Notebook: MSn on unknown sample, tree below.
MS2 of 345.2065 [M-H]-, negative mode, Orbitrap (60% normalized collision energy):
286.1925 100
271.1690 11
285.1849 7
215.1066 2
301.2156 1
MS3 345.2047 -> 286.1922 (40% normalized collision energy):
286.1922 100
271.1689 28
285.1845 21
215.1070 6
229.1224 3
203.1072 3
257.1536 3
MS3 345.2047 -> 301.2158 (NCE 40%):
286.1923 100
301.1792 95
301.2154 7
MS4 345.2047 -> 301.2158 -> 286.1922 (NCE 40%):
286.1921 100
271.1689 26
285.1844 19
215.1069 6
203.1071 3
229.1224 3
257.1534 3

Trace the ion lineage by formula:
C21H29O4- -(C2H3O2)-> C19H26O2-
C21H29O4- -(CO2)-> C20H29O2- -(CH3)-> C19H26O2-
formula: C21H30O4
class: Prenol lipids / Diterpenoids
smiles: COc1c(C(C)C)cc2c(c1O)C1(C(=O)O)CCCC(C)(C)C1CC2
name: 12-O-Methylcarnosic acid
main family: Lamiaceae
